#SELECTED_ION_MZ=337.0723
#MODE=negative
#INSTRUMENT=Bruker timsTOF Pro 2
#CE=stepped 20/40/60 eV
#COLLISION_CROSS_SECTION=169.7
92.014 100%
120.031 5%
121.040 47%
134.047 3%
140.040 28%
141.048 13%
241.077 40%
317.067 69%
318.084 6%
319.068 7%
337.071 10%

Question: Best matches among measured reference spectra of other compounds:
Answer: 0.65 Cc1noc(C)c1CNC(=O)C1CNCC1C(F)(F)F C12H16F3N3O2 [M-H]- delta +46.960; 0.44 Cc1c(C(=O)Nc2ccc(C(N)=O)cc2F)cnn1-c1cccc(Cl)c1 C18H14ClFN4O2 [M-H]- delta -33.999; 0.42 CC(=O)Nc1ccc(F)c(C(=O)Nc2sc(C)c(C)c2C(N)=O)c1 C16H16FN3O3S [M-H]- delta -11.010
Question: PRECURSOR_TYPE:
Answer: [M-H]-
Question: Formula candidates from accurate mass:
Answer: C14H15ClF4N2O (-3.9 ppm), C14H15ClN4O4 (+4.1 ppm), C12H17ClF2N4OS (+4.8 ppm), C11H19ClN4O4S (-5.8 ppm), C8H7F5N10 (+6.0 ppm); 106 CHNOPSFCl formulas within 10 ppm
Question: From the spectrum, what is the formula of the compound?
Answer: C14H15ClF4N2O
Question: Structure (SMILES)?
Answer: O=C(NCCc1ccc(F)cc1Cl)C1CNCC1C(F)(F)F
